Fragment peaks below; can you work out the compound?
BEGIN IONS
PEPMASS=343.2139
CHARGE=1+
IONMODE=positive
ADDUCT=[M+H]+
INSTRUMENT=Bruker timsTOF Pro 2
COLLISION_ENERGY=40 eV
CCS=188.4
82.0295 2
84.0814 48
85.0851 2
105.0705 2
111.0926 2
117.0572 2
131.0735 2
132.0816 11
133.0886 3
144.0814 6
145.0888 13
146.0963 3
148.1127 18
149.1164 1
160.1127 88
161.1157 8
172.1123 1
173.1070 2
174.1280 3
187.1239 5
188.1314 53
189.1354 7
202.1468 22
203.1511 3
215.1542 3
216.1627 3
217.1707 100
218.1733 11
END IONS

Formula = C19H26N4O2
Smiles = Cc1ccc(C)c(N2CCN(C(C)C(=O)Nc3cc(C)no3)CC2)c1
Name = 2-[4-(2,5-dimethylphenyl)piperazin-1-yl]-N-(3-methyl-1,2-oxazol-5-yl)propanamide
